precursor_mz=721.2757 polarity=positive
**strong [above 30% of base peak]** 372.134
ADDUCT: [2M+Na]+
NEUTRAL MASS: 349.1438
FORMULA: C17H20FN3O4
RDBE: 9
INSTRUMENT: Bruker timsTOF Pro 2
COLLISION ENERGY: 20/40/60 eV combined
CCS: 247.0
